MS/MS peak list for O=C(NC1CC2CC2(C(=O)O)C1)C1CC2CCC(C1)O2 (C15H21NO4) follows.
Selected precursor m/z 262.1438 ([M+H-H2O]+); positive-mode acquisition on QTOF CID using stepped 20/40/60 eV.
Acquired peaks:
# mass/charge Intensity
67.0544 8
77.0385 28
79.0542 15
91.0543 16
93.0699 24
95.0489 6
95.0855 26
111.0804 17
125.0595 5
139.0753 19
262.1441 100
Collision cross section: 155.4
